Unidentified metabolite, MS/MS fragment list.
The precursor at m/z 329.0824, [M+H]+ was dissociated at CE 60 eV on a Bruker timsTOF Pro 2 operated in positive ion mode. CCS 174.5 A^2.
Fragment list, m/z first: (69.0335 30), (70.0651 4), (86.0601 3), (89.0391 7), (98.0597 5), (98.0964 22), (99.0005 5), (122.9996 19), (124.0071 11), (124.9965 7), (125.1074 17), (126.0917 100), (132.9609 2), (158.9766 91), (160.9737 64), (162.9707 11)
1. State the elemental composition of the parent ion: C15H19Cl2N2O2+
2. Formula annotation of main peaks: 158.9766 C7H5Cl2+; 126.0917 C7H12NO+; 122.9996 C7H4Cl+; 98.0964 C6H12N+; 69.0335 C4H5O+
3. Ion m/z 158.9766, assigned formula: C7H5Cl2+
4. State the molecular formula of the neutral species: C15H18Cl2N2O2
5. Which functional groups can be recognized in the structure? amide, lactam, benzene ring, aryl chloride
6. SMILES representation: CC(CN1CCCC1=O)NC(=O)Cc1cc(Cl)ccc1Cl
